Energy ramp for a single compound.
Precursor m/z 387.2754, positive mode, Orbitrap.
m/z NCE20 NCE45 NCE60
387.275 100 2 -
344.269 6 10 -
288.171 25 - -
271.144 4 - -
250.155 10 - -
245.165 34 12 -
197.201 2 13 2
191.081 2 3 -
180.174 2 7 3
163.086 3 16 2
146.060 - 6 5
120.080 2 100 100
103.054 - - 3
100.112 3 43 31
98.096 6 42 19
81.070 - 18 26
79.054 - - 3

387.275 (C22H35N4O2+) rules the low-energy spectrum, and 120.080 (C8H10N+) rules the high-energy one.
Adduct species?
[M+H]+
List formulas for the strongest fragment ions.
344.269 C21H34N3O+; 288.171 C16H22N3O2+; 250.155 C13H20N3O2+; 245.165 C15H21N2O+; 197.201 C12H25N2+; 163.086 C9H11N2O+; 120.080 C8H10N+; 100.112 C6H14N+
Formula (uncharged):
C22H34N4O2
Suggested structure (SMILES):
CC1CCN(C2CCC(NC(=O)C(Cc3ccccc3)NC(N)=O)CC2)CC1
